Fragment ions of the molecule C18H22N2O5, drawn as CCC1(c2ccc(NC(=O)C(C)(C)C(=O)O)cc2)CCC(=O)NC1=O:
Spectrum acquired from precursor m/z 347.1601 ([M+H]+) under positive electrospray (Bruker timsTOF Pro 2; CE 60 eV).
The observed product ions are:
strong (>30%): 131.0733 [C9H9N+] 144.0814 [C10H10N+] 146.0962 [C10H12N+] 159.0685 [C10H9NO+] 173.1201 [C12H15N+] 243.1135 [C14H15N2O2+]
medium (5-30%): 130.0650 [C9H8N+] 172.1131 [C12H14N+]
Collision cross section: 191.5
